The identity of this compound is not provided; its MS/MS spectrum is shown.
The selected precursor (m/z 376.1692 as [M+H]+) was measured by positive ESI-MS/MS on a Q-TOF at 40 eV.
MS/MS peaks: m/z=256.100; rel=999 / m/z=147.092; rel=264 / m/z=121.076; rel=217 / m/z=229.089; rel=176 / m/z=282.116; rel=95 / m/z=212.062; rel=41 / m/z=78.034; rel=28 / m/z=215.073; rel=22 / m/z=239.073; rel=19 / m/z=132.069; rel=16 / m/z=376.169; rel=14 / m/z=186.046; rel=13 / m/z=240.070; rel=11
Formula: C20H18FN7. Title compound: 1-[1-(4-fluorophenyl)-1H-pyrazolo[3,4-d]pyrimidin-4-yl]-4-(pyridin-2-yl)piperazine. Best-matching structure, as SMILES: n1cnc(N2CCN(c3ccccn3)CC2)c2cnn(-c3ccc(F)cc3)c12.
